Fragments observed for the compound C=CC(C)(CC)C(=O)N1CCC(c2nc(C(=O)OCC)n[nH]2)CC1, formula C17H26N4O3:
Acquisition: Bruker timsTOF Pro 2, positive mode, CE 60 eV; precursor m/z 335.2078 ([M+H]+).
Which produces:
<mz_array>77.0393 78.0348 79.0550 80.0499 81.0448 82.0654 83.0859 84.0816 92.0498 93.0574 94.0655 96.0813 106.0651 108.0691 111.0924 122.0612 123.0919 162.0663 179.0937 205.0728</mz_array>
<intensity_array>0.59 0.17 0.19 0.31 0.09 0.32 0.42 0.19 0.13 0.10 1.00 0.13 0.15 0.23 0.54 0.12 0.93 0.70 0.20 0.10</intensity_array>
Collision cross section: 180.7
